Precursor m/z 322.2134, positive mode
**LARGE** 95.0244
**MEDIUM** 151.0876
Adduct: [M+H]+. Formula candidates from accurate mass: C17H27N3O3 (+2.7 ppm), C12H28ClN7O (+5.4 ppm), C11H28N7O2P (+6.0 ppm), C14H31N3O3S (-7.7 ppm), C22H27NO (-9.8 ppm); 15 CHNOPSFCl formulas within 10 ppm. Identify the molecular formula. C17H27N3O3. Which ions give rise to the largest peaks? 151.0876 C8H11N2O+; 95.0244 C4H3N2O+. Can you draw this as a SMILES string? COC(=O)C1(NC(=O)c2cnn(C(C)(C)C)c2)CCC(C)CC1. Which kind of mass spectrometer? Bruker timsTOF Pro 2. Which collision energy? 40 eV. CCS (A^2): 183.1.
